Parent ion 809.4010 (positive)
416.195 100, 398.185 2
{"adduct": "[2M+Na]+", "formula": "C23H27N3O3", "fragments": "416.195 C23H27N3NaO3+", "instrument": "Bruker timsTOF Pro 2", "collision_energy": "20/40/60 eV combined", "ccs": "281.3"}
